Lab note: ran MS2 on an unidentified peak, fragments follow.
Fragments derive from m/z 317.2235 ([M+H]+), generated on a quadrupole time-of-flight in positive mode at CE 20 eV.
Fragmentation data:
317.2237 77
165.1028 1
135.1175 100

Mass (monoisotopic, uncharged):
316.2151
Annotate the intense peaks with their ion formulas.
135.1175 C10H15+
Give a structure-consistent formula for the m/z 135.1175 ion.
C10H15+
Precursor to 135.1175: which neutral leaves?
C9H14N2O2
Elemental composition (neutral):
C19H28N2O2
How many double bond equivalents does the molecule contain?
7
Structure, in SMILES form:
N#CCCN(C(=O)C1CCCOC1)C12CC3CC(CC(C3)C1)C2
